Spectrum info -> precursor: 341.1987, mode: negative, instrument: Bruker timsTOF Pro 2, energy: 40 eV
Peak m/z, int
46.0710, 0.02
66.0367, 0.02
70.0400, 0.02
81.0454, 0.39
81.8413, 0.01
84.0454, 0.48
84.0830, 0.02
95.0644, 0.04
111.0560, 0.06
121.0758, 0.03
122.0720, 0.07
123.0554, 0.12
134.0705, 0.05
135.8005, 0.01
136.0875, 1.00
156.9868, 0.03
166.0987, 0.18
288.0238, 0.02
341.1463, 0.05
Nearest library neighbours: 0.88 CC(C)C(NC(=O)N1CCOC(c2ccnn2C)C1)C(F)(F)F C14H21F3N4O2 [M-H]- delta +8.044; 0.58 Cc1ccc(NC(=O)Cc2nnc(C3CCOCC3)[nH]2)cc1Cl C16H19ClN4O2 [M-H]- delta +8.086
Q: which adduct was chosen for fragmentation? [M-H]-
Composition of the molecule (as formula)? C19H26N4O2
What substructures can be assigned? urea, benzene ring, morpholine, pyrazole
2D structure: Cc1cc(C)c(CNC(=O)N2CCOC(c3ccnn3C)C2)c(C)c1
Proper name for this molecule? 2-(1-methyl-1H-pyrazol-5-yl)-N-[(2,4,6-trimethylphenyl)methyl]morpholine-4-carboxamide
